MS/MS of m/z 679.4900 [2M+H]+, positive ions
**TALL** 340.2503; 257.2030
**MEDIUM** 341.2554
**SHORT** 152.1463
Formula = C20H29N5
Fragments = 340.2503 C20H30N5+; 257.2030 C17H25N2+
Groups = tertiary amine, benzene ring, piperidine
Smiles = C(c1nncn1C)N1CCC2(CCN(Cc3ccccc3)CC2)CC1
Name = 3-benzyl-9-[(4-methyl-4H-1,2,4-triazol-3-yl)methyl]-3,9-diazaspiro[5.5]undecane
Instrument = Bruker timsTOF Pro 2
Collision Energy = stepped 20/40/60 eV
Ccs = 270.6
